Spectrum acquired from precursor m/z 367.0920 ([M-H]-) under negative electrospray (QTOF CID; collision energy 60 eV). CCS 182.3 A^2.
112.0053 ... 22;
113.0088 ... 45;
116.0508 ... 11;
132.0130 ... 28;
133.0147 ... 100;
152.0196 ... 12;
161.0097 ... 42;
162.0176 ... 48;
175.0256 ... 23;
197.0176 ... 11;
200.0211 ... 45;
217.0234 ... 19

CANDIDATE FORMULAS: C17H15F3N2O4 (+2.4 ppm), C15H20F4N2S2 (-3.1 ppm), C11H17F5N2O6 (-3.8 ppm), C16H21N2O4PS (+9.0 ppm); 136 CHNOPSFCl formulas within 10 ppm
FORMULA: C17H15F3N2O4
GROUPS: ester, amide, methoxy, benzene ring, pyridine, trifluoromethyl
SMILES: c1(=O)[nH]c(C(F)(F)F)ccc1C(=O)NC(Cc1ccccc1)C(=O)OC
